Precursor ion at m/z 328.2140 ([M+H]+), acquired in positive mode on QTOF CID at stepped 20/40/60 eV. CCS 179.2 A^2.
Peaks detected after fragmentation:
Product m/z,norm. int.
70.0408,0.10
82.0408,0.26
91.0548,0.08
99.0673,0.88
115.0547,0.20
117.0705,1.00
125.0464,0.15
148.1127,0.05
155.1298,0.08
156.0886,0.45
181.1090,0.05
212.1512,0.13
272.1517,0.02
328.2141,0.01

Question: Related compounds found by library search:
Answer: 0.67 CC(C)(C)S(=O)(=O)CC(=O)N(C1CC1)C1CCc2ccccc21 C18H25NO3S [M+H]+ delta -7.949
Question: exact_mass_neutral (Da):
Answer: 327.2059
Question: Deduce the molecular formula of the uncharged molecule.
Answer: C18H25N5O
Question: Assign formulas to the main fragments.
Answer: 212.1512 C9H18N5O+, 156.0886 C5H10N5O+, 125.0464 C4H5N4O+, 117.0705 C9H9+, 115.0547 C9H7+, 99.0673 C3H7N4+, 82.0408 C3H4N3+, 70.0408 C2H4N3+
Question: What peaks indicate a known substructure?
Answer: 91.0548 = benzyl/tropylium
Question: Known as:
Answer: 1-[(1-tert-butyl-1H-1,2,4-triazol-5-yl)methyl]-3-(2,3-dihydro-1H-inden-1-yl)-3-methylurea
Question: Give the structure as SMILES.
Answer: CN(C(=O)NCc1ncnn1C(C)(C)C)C1CCc2ccccc21
